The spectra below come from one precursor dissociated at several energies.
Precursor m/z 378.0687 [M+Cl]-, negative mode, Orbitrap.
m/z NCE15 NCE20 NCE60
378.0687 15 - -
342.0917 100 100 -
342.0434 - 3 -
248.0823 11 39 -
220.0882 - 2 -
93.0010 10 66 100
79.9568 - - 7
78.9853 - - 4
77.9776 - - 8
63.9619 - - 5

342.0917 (C17H16N3O3S-) is most intense at low collision energy but is overtaken by 93.0010 (C2H5O2S-) at high collision energy.
Question: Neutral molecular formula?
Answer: C17H17N3O3S
Question: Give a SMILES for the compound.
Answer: CS(=O)(=O)CC(=O)NCc1ccc(-n2cnc3ccccc32)cc1
